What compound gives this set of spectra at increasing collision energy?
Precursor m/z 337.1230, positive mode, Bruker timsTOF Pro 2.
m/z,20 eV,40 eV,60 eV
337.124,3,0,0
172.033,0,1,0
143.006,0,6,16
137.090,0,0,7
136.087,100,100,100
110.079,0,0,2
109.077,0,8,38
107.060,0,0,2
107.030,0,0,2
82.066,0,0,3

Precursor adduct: [M+H]+. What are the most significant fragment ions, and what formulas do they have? 143.006 C7H5ClF+. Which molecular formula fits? C16H18ClFN4O. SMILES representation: CN(Cc1ccc(F)cc1Cl)C(=O)C1NCCc2c1cnn2C.
